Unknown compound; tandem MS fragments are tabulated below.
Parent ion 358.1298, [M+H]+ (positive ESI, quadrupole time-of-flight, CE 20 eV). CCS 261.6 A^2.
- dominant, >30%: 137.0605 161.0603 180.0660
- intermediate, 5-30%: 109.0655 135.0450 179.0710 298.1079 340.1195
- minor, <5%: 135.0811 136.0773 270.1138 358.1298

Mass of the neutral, [M+H]+ basis: 358.1298 - 1.0073 = 357.1225 Da
Candidates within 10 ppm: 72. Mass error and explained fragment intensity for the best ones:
C11H17FN9O2P -0.5 ppm, 100%
C12H17ClFN9O -0.9 ppm, 100%
C19H19NO6 +3.6 ppm, 99%
Rather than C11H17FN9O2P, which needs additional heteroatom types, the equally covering C19H19NO6 is selected (+3.6 ppm, RDBE 11).
Which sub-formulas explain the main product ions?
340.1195 C19H18NO5+, loss of water (H2O)
298.1079 C17H16NO4+, loss of acetic acid (C2H4O2)
180.0660 C9H10NO3+, loss of C10H10O3
179.0710 C10H11O3+, loss of C9H9NO3
161.0603 C10H9O2+, loss of C9H11NO4
137.0605 C8H9O2+, loss of C11H11NO4
135.0450 C8H7O2+, loss of C11H13NO4
109.0655 C7H9O+, loss of C12H11NO5
Substructure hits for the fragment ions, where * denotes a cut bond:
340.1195 *C(=O)CC(NC(=O)C1COc2ccccc2O1)c1cccc(OC)c1
298.1079 *C(NC(=O)C1COc2ccccc2O1)c1cccc(OC)c1
180.0660 *NC(=O)C1COc2ccccc2O1
179.0710 *C(CC(=O)O)c1cccc(OC)c1
All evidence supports C19H19NO6 with the connectivity COc1cccc(C(CC(=O)O)NC(=O)C2COc3ccccc3O2)c1.
